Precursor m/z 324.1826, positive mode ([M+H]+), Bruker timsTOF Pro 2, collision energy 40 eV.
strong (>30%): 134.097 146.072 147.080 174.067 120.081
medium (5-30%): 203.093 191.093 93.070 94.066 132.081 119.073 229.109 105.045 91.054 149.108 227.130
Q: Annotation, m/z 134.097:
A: C9H12N+
Q: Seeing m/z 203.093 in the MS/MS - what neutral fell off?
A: C8H11N
Q: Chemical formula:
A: C18H21N5O
Q: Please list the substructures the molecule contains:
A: amide, pyridine, pyrrolidine, pyrazole
Q: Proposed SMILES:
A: Cc1cc(C(=O)N2CCCC2c2cccn2C)c2cnn(C)c2n1
